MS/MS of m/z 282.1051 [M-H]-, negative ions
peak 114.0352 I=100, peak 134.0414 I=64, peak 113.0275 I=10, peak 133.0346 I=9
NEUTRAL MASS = 283.1121
CANDIDATE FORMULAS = C16H14FN3O (+1.0 ppm), C8H21N5O2S2 (-4.6 ppm), C15H19ClFNO (-5.5 ppm), C11H20F2NO3P (-8.9 ppm); 22 CHNOPSFCl formulas within 10 ppm
FORMULA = C16H14FN3O
FRAGMENTS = 134.0414 C8H5FN-; 114.0352 C8H4N-; 113.0275 C8H3N-
SMILES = CC(NC(=O)c1cc2c(F)cccc2[nH]1)c1ccccn1
INSTRUMENT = Bruker timsTOF Pro 2
COLLISION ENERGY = 60 eV
CCS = 170.2
